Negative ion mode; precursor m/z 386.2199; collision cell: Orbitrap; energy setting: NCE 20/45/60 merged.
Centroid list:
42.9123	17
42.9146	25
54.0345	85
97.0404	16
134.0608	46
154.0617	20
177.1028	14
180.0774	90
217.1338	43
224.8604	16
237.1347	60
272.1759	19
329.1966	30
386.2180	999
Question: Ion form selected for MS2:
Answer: [M-H]-
Question: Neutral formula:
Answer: C20H29N5O3
Question: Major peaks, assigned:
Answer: 237.1347 C11H17N4O2-, 217.1338 C13H17N2O-, 180.0774 C8H10N3O2-, 134.0608 C8H8NO-, 54.0345 C3H4N-
Question: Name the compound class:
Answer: Piperazines
Question: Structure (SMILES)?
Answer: COc1ccccc1N1CCN(CCCNc2cc(=O)n(C)c(=O)n2C)CC1
Question: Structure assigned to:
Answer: urapidil
